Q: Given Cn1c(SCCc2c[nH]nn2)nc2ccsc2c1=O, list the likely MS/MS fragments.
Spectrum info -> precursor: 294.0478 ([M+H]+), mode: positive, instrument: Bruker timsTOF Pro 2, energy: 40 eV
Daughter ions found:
68.050 366
95.991 65
96.056 268 C4H6N3+
100.022 52
110.007 39
111.001 37 C4H3N2S+
124.022 152
124.994 35
126.001 158
137.016 41 C6H5N2S+
138.001 115
165.012 999 C7H5N2OS+
167.008 59
167.028 29 C7H7N2OS+
167.958 260 C6H2NOS2+
191.995 46
199.000 123 C7H7N2OS2+
205.044 156
207.989 25 C9H6NOS2+
232.054 87
